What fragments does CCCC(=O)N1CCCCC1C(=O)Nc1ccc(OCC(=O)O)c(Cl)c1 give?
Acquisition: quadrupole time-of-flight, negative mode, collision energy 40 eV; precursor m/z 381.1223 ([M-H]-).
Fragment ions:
# Peak m/z	Relative	label
140.9979	2
167.9858	100	C7H3ClNO2-
253.0763	5
280.1108	3
323.1183	34	C16H20ClN2O3-
